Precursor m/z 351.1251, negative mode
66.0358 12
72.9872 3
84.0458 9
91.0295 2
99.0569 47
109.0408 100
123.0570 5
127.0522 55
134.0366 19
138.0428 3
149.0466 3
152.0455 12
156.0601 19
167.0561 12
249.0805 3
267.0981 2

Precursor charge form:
[M-H]-
Calculate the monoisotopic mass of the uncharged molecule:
352.1318
Formulas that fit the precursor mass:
C14H20N6O3S (+1.8 ppm), C21H21ClN2O (-5.3 ppm), C10H22ClN8O2P (+9.1 ppm); 85 CHNOPSFCl formulas within 10 ppm
Identify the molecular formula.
C14H20N6O3S
Elemental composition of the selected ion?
C14H19N6O3S-
Structure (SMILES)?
Cc1noc(C2CC(O)CN2C(=O)Nc2nnc(CC(C)C)s2)n1
MS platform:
Bruker timsTOF Pro 2
CE:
40 eV
CCS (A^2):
191.8
